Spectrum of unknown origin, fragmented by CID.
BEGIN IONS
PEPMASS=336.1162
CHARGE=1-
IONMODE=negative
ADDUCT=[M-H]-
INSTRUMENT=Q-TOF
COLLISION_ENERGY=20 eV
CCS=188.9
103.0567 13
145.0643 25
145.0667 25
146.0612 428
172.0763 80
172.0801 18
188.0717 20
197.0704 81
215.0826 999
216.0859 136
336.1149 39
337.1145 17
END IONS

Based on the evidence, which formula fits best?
C19H16FN3O2
Enter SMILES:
C=Cc1ccc(C(=O)NC(C)c2nc(-c3cccc(F)c3)no2)cc1
